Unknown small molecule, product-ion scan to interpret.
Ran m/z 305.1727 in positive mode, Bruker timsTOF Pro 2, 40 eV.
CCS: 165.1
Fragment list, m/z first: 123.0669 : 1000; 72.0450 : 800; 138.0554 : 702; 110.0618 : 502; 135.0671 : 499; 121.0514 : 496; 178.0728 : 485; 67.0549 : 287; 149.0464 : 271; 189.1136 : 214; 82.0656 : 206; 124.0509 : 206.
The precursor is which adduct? [M+H]+
Molecular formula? C14H20N6O2
Can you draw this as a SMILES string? CN(C)C(=O)N1CCC(c2nc(-c3nccn3C)no2)CC1
